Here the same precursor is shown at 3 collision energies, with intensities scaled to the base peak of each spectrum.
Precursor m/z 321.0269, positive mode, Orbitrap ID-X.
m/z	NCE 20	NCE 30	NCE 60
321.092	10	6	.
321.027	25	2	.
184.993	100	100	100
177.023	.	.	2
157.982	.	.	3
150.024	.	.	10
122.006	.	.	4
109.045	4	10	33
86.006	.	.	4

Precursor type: [M+H]+. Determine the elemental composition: C15H10ClFN2OS. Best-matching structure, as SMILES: O=C(Cc1ccc(F)cc1)Nc1nc2c(Cl)cccc2s1.
